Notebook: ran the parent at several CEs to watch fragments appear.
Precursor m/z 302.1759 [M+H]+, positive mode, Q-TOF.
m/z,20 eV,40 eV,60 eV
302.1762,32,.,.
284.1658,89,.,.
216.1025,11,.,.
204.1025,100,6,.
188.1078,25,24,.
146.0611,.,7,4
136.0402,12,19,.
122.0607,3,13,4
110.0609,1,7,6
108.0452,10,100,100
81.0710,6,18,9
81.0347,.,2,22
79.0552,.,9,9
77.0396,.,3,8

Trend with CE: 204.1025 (C12H14NO2+) dominant early, 108.0452 (C6H6NO+) dominant late.
{"fragments": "284.1658 C18H22NO2+, 216.1025 C13H14NO2+, 204.1025 C12H14NO2+, 188.1078 C12H14NO+, 136.0402 C7H6NO2+, 122.0607 C7H8NO+, 108.0452 C6H6NO+, 81.0710 C6H9+", "formula": "C18H23NO3", "smiles": "O=C(Nc1ccc(OC2CCCCC2O)cc1)C1CC=CC1", "name": "N-(4-{[(1R,2R)-2-hydroxycyclohexyl]oxy}phenyl)cyclopent-3-ene-1-carboxamide"}
